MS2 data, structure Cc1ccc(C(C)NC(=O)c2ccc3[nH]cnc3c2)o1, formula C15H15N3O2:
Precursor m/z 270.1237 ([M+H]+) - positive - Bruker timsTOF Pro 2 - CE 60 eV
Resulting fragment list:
| m/z | rel. int. |
|---|---|
| 119.0611 | 100 |
| 117.0456 | 68 |
| 92.0500 | 52 |
| 162.0669 | 18 |
| 90.0348 | 15 |
| 65.0388 | 12 |
| 144.0563 | 9 |
| 109.0655 | 6 |
| 145.0408 | 5 |
| 79.0547 | 2 |
